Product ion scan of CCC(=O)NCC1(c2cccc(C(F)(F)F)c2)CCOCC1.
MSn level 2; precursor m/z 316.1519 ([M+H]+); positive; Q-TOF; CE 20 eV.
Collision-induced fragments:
LARGE (> 30 %): 243.100 [C13H14F3O+] / 260.126 [C13H17F3NO+] / 296.146 [C16H20F2NO2+] / 316.153 [C16H21F3NO2+]
MEDIUM (5–30 %): 168.103 [C9H14NO2+] / 197.058 [C11H8F3+] / 223.093 [C13H13F2O+] / 225.089 [C13H12F3+]
